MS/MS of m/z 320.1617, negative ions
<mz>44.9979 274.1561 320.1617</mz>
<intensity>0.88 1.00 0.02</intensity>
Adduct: [M+HCOO]-
Candidate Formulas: C15H21N3O2 (+0.4 ppm), C8H21N9S (-2.1 ppm), C10H22ClN7 (+3.5 ppm), C12H22FN3O3 (-3.7 ppm)
Formula: C15H21N3O2
Fragments: 274.1561 C15H20N3O2-
Neutral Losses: CH2O2 (formic acid from the adduct) to 274.1561
Smiles: O=C(CC1CNCC1O)NCc1cncc2c1CCC2
Instrument: Orbitrap ID-X
Collision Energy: NCE 15
